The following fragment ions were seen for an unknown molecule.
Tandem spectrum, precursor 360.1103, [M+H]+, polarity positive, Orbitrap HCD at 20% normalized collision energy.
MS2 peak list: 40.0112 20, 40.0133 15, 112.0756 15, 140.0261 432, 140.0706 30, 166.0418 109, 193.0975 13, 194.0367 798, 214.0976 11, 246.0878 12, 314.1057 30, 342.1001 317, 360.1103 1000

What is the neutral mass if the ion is [M+H]+? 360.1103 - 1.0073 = 359.1030 Da.
Taking C18H18ClN3O3 from the 46 candidates at 5 ppm (-1.8 ppm error, RDBE 11).
Proposed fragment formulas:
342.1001 C18H17ClN3O2+, loss of water (H2O)
314.1057 C17H17ClN3O+, loss of CH2O2
194.0367 C10H9ClNO+, loss of C8H10N2O2
166.0418 C9H9ClN+, loss of C9H10N2O3
140.0261 C7H7ClN+, loss of C11H12N2O3
Final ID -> C(=O)(NC1CCN(c2ccccc2Cl)C1=O)c1onc2c1CCCC2 | C18H18ClN3O3
